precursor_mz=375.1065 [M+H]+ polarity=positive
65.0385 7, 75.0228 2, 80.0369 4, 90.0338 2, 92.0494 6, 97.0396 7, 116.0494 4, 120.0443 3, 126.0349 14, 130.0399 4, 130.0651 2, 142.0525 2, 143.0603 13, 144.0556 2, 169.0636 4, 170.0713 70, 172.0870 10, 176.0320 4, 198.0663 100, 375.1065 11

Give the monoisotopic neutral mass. 374.0991
Formula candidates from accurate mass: C18H13F3N4O2 (+0.4 ppm), C13H11FN10O3 (-2.0 ppm), C13H22ClF2N2O4P (+4.9 ppm); 73 CHNOPSFCl formulas within 5 ppm
What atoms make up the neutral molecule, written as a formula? C18H13F3N4O2
Ion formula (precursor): C18H14F3N4O2+
Output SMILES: O=C(Nc1ccc(OC(F)F)cc1F)c1cccc(Nc2ncccn2)c1
Instrument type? Orbitrap ID-X, MSn scans merged into one pseudo-MS2
CE: merged NCE 20/30/40/60
